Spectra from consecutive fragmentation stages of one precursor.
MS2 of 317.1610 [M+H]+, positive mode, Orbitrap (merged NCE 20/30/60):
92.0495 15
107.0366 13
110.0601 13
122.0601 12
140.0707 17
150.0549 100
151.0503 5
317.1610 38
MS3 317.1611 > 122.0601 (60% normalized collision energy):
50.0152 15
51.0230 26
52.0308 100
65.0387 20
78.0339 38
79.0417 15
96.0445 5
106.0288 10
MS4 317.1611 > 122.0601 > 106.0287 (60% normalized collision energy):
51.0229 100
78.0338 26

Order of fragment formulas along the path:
C16H21N4O3+ -(C9H13N3O2)-> C7H8NO+ -(CH4)-> C6H4NO+
- Assigned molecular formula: C16H20N4O3
- Resolved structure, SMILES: COc1cncc(C(=O)NC2CCCC2Oc2cn[nH]c2)c1C
